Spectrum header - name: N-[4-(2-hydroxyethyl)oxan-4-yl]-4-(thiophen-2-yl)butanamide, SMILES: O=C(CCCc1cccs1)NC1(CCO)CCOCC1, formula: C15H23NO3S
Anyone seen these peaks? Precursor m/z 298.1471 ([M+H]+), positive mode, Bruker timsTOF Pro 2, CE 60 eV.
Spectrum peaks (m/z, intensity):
BIG PEAKS, 30-100%:
111.027, 97.011, 77.038
MID-SIZE PEAKS, 5-30%:
153.038, 135.027, 125.043, 99.007, 91.054, 81.069, 79.054
SMALL PEAKS, 0-5%:
86.060, 67.053
Collision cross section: 162.4
